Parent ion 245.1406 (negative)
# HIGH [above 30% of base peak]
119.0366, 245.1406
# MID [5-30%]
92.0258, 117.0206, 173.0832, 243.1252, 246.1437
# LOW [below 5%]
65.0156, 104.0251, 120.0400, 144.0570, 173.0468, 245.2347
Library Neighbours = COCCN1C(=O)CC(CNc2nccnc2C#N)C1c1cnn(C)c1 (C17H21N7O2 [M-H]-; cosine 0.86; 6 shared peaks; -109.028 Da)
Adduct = [M-H]-
Candidate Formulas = C13H18N4O (-0.8 ppm), C13H26S2 (+1.2 ppm), C10H19FN4O2 (-5.4 ppm), C11H23N2O2P (-7.5 ppm); 7 CHNOPSFCl formulas within 10 ppm
Formula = C13H18N4O
Fragments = 173.0832 C9H9N4-, 119.0366 C5H3N4-, 92.0258 C4H2N3-
Smiles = CC(C)C(O)C1(CNc2cnc(C#N)cn2)CC1
Instrument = Bruker timsTOF Pro 2
Collision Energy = stepped 20/40/60 eV
Ccs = 160.2
